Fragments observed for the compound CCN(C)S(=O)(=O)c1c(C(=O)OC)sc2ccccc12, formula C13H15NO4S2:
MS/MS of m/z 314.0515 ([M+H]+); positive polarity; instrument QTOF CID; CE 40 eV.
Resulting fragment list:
#	Mass	INTENSITY	Annotation
1	253.994	1000	C10H8NO3S2+
2	224.968	919	C9H5O3S2+
3	175.994	868	C9H4O2S+
4	133.012	683	C8H5S+
5	190.033	492
6	175.009	481
7	161.006	352	C9H5OS+
8	137.007	298
9	152.983	225	C7H5S2+
10	149.006	216	C8H5OS+
11	89.039	206
